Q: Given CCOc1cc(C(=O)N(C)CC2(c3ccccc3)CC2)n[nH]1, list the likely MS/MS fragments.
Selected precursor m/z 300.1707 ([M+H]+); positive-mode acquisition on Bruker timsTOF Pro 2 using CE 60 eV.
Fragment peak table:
77.0395 22
91.0547 78
103.0547 58
111.0195 100
115.0548 15
116.0627 16
129.0700 6
139.0509 9
